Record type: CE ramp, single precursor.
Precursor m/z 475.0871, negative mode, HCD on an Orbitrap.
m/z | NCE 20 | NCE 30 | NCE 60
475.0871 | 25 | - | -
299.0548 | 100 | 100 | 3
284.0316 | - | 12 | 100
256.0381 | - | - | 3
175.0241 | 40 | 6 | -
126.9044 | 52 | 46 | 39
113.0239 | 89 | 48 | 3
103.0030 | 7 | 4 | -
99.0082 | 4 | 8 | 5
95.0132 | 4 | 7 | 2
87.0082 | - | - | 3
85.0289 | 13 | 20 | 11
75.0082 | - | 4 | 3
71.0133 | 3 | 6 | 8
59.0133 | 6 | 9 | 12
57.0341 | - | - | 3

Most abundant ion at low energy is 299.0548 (C16H11O6-); at high energy it is 284.0316 (C15H8O6-).
Question: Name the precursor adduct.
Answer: [M-H]-
Question: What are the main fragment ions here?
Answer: 299.0548 C16H11O6-; 284.0316 C15H8O6-; 175.0241 C6H7O6-; 113.0239 C5H5O3-; 85.0289 C4H5O2-; 59.0133 C2H3O2-
Question: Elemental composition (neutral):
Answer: C22H20O12
Question: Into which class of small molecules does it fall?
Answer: Flavonoid glycosides
Question: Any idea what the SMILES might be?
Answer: COc1ccc(-c2cc(=O)c3c(O)cc(OC4OC(C(=O)O)C(O)C(O)C4O)cc3o2)cc1O
Question: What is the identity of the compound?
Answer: DiosMetin 7-O-beta-D-Glucuronide
